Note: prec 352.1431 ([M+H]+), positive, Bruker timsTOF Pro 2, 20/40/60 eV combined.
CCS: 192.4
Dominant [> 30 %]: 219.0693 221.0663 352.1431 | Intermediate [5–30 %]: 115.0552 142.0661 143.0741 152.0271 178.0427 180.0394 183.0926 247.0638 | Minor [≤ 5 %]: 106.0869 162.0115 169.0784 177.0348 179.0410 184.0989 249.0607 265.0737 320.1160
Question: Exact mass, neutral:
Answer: 351.1350
Question: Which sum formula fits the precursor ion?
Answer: C17H23ClN3O3+
Question: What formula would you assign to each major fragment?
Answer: 320.1160 C16H19ClN3O2+; 247.0638 C13H12ClN2O+; 219.0693 C12H12ClN2+; 183.0926 C12H11N2+; 106.0869 C4H12NO2+
Question: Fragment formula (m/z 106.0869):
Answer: C4H12NO2+
Question: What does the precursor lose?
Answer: CH4O (methanol) to 320.1160
Question: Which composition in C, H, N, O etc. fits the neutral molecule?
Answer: C17H22ClN3O3
Question: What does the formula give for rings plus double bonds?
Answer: 8
Question: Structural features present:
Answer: amide, alcohol, methoxy, benzene ring, pyrazole, aryl chloride
Question: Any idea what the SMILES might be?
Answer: COCC(O)CNC(=O)Cc1c(C)nn(-c2ccc(Cl)cc2)c1C
